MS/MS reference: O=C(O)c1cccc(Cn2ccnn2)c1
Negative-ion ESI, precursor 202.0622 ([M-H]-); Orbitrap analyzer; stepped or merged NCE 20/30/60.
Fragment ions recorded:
[41.0144] 2,
[68.0251] 100 [C2H2N3-],
[130.0656] 18,
[158.0716] 31 [C9H8N3-],
[202.0612] 16 [C10H8N3O2-]
